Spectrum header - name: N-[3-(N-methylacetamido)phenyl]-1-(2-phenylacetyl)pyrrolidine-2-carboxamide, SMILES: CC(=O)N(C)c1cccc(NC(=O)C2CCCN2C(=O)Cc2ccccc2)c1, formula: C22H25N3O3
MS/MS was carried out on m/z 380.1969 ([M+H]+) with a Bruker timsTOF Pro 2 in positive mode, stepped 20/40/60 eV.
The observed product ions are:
Abundant: 70.066 [C4H8N+]	188.108 [C12H14NO+]	345.139 | Less abundant: 91.055 [C7H7+]	130.068 [C9H8N+]	171.091	185.096	212.116	230.128	307.163	343.115
